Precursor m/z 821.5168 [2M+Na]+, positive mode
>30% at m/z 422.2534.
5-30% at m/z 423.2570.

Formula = C22H33N5O2
Fragments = 422.2534 C22H33N5NaO2+
Instrument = Bruker timsTOF Pro 2
Collision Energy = 40 eV
Ccs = 287.9
